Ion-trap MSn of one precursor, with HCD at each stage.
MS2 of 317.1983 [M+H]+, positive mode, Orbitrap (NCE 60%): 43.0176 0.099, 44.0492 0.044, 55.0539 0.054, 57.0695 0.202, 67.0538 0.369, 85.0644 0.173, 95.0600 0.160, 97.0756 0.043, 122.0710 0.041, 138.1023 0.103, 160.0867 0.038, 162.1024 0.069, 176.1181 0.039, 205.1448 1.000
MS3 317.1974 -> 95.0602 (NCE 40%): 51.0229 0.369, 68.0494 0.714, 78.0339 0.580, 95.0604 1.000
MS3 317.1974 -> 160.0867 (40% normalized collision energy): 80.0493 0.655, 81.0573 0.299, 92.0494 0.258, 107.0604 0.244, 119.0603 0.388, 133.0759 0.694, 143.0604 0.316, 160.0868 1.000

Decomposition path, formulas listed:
C17H25N4O2+ -(C12H18N2O2)-> C5H7N2+
C17H25N4O2+ -(C8H15NO2)-> C9H10N3+
Composition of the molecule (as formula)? C17H24N4O2. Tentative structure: Cc1ccc(N2CC3CN(C(=O)C4CCOCC4)CC3C2)nn1.
